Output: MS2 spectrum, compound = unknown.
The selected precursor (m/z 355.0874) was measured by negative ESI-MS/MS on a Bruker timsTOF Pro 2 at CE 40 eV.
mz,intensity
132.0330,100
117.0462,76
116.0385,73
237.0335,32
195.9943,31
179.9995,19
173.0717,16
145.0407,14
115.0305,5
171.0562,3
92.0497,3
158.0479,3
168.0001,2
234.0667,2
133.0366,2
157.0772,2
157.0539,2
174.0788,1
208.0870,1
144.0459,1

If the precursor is [M-H]-, then M = 355.0874 + 1.0073 = 356.0947 Da.
Elemental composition C17H16N4O3S (+1.0 ppm, RDBE 12), picked from 114 formulas within 10 ppm.
So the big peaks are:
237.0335 C10H9N2O3S-, loss of C7H6N2
195.9943 C7H4N2O3S-, loss of C10H11N2
179.9995 C7H4N2O2S-, loss of C10H11N2O
145.0407 C8H5N2O-, loss of C9H10N2O2S
132.0330 C7H4N2O-, loss of C10H11N2O2S
117.0462 C7H5N2-, loss of C10H10N2O3S
116.0385 C7H4N2-, loss of C10H11N2O3S
Structural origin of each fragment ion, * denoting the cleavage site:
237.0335 *S(=O)(=O)Nc1ccccc1C(=O)NCC=C
195.9943 *NC(=O)c1ccccc1NS(*)(=O)=O
179.9995 *S(=O)(=O)c1c[nH]c2ncccc12
145.0407 *CNC(=O)c1ccccc1N*
Compound: C=CCNC(=O)c1ccccc1NS(=O)(=O)c1c[nH]c2ncccc12; Formula: C17H16N4O3S
